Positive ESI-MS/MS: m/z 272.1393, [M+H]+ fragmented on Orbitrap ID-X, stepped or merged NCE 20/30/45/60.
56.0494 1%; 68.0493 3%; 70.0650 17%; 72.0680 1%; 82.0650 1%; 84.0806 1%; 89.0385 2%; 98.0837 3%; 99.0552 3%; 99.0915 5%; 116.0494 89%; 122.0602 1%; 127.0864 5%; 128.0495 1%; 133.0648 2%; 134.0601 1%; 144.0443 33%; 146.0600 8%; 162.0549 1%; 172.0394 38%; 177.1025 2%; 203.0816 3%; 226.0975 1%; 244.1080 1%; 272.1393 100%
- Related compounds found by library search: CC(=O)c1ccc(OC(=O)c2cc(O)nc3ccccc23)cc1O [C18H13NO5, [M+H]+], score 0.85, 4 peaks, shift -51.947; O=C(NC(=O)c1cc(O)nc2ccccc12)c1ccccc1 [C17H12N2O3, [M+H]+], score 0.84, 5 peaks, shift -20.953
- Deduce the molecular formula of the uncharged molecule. C15H17N3O2
- Composition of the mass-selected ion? C15H18N3O2+
- Functional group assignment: amide; secondary amine; benzene ring; pyridine; pyrrolidine
- Top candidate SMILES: c1cccc2[nH]c(=O)cc(C(=O)N(C)C3CCNC3)c12
